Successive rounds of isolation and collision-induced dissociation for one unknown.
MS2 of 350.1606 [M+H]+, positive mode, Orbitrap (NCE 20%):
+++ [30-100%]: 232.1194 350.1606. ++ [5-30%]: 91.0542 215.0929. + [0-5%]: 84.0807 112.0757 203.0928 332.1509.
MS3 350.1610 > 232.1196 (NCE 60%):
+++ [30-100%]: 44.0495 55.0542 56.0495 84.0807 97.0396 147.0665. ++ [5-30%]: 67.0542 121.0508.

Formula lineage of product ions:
C19H20N5O2+ -(C8H6O)-> C11H14N5O+
1. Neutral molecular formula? C19H19N5O2
2. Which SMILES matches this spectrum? c1ccc(CC(=O)N2CCCC(c3nc(-c4cnccn4)no3)C2)cc1
